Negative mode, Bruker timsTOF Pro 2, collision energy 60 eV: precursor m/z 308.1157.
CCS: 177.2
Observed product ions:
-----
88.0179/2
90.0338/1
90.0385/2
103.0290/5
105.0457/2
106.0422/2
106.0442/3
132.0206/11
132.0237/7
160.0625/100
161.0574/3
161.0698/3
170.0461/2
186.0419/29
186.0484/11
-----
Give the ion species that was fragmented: [M-H]-. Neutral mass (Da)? 309.1226. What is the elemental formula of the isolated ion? C16H14N5O2-. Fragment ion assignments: 132.0237 C8H4O2-. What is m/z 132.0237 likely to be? C8H4O2-. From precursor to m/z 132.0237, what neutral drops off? C8H10N5. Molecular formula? C16H15N5O2. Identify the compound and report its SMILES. COc1ccc(CC(=O)Nc2nnc(-c3ccccn3)[nH]2)cc1. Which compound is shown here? 2-(4-methoxyphenyl)-N-[5-(pyridin-2-yl)-4H-1,2,4-triazol-3-yl]acetamide.
